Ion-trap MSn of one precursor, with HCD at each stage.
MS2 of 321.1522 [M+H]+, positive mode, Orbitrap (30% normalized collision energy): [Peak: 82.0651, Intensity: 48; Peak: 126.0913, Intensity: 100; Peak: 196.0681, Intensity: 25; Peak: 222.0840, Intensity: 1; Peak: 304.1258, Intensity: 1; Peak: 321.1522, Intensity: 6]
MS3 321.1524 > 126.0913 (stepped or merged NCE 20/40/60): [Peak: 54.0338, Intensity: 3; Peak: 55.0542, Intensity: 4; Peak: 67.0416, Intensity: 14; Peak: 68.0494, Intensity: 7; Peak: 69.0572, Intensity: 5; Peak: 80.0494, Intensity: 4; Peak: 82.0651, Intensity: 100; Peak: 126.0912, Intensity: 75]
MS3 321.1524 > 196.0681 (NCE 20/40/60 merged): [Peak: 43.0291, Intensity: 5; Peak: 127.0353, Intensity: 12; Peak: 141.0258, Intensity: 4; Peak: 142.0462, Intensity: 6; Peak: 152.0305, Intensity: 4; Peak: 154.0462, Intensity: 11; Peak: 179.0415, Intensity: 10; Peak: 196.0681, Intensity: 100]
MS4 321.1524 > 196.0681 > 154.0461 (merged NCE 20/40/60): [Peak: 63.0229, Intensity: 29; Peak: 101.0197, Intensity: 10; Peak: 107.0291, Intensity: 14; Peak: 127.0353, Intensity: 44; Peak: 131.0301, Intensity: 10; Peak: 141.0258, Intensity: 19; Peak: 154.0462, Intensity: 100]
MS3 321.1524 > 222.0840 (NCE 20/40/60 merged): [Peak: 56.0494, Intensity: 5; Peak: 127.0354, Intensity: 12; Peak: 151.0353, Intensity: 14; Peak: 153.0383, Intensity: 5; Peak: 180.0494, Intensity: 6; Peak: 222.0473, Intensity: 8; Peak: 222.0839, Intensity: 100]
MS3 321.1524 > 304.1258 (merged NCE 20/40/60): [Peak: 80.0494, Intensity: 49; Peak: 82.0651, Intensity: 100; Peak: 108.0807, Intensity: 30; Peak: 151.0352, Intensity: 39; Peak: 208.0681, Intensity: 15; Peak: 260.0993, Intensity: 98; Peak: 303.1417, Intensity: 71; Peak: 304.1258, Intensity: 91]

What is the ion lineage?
C16H19F2N4O+ -(C9H7F2N3)-> C7H12NO+
C16H19F2N4O+ -(C7H11NO)-> C9H8F2N3+ -(CH2N2)-> C8H6F2N+
C16H19F2N4O+ -(C5H9NO)-> C11H10F2N3+
C16H19F2N4O+ -(H3N)-> C16H16F2N3O+
MolecularFormula: C16H18F2N4O. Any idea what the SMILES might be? O=C(CCC1CCNC1)Nc1cc(-c2cc(F)cc(F)c2)[nH]n1. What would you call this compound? N-[5-(3,5-difluorophenyl)-1H-pyrazol-3-yl]-3-(pyrrolidin-3-yl)propanamide.
